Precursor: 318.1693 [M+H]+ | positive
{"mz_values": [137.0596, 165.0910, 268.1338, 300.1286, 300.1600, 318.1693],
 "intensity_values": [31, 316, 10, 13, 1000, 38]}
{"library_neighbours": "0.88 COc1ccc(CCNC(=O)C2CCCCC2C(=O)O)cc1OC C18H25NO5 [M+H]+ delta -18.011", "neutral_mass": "317.1627", "formula": "C18H23NO4", "fragments": "300.1600 C18H22NO3+, 165.0910 C10H13O2+, 137.0596 C8H9O2+", "neutral_losses": "H2O (water) to 300.1600", "smiles": "c1(CCN2C(=O)C3=C(CCCC3)C2O)ccc(OC)c(OC)c1", "instrument": "Orbitrap ID-X", "collision_energy": "20% (normalized)"}
